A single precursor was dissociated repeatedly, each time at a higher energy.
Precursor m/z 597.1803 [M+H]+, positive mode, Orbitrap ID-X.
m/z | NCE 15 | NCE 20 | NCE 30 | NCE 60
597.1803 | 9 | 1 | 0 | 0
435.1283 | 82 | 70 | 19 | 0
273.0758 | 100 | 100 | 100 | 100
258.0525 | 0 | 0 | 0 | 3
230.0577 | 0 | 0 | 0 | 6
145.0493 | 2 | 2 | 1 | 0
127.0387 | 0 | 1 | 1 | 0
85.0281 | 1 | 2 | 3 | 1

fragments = 435.1283 C21H23O10+; 273.0758 C15H13O5+
formula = C27H32O15
class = Organoheterocyclic compounds / Naphthopyrans
np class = Polyketides / Xanthones / Methyl xanthones
name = Isorubrofusarin-6-O-|A-gentiobioside
smiles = COc1cc(OC2OC(COC3OC(CO)C(O)C(O)C3O)C(O)C(O)C2O)c2c(c1)cc(O)c1c(=O)cc(C)oc12
main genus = Senna
